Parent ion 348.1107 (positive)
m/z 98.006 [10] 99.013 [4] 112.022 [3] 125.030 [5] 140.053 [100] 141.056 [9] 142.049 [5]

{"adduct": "[M+H]+", "formula": "C13H16F3N5OS", "fragments": "140.053 C7H10NS+", "smiles": "CCC(C)(NC(=O)Nc1cnn(CC(F)(F)F)c1)c1nccs1", "name": "1-[2-(1,3-thiazol-2-yl)butan-2-yl]-3-[1-(2,2,2-trifluoroethyl)-1H-pyrazol-4-yl]urea", "instrument": "Bruker timsTOF Pro 2", "collision_energy": "40 eV", "ccs": "172.0"}
